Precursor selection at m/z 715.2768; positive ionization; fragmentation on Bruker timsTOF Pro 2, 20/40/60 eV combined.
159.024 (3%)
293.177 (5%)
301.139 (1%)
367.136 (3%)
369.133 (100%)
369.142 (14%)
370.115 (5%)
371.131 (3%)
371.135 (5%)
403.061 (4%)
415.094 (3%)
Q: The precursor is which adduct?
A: [2M+Na]+
Q: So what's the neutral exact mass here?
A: 346.1430
Q: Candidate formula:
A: C20H18N4O2
